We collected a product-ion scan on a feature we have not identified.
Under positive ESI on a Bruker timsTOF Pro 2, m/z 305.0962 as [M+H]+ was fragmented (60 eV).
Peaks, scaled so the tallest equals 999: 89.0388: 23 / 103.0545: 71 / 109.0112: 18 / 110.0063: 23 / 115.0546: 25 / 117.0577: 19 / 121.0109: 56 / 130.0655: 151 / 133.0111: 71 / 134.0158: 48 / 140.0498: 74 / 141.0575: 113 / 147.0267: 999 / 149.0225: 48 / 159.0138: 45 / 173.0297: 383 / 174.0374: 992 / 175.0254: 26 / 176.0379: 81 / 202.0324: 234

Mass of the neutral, [M+H]+ basis: 305.0962 - 1.0073 = 304.0889 Da
Within 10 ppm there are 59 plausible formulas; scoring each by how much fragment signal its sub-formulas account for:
C9H15F3N2O6 +2.3 ppm, 78%
C15H16N2O3S +2.5 ppm, 98%
C12H15ClF2N4O -4.3 ppm, 53%
C13H13FN6S -5.7 ppm, 91%
C7H12F4N6O3 -5.8 ppm, 80%
Assigned: C15H16N2O3S; ppm error +2.5; rings + double bonds 9.
Identify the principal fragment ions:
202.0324 C11H8NOS+, loss of C4H9NO2
174.0374 C10H8NS+, loss of C5H9NO3
173.0297 C10H7NS+, loss of C5H10NO3
159.0138 C9H5NS+, loss of C6H12NO3
Fragment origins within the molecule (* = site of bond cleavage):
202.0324 *C(=O)c1ccc(-c2cccs2)nc1C
174.0374 *c1ccc(-c2cccs2)nc1C
173.0297 *c1ccc(-c2cccs2)nc1C
159.0138 *c1ccc(-c2cccs2)nc1*
It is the C15H16N2O3S compound drawn as CCOC(=O)CNC(=O)c1ccc(-c2cccs2)nc1C.
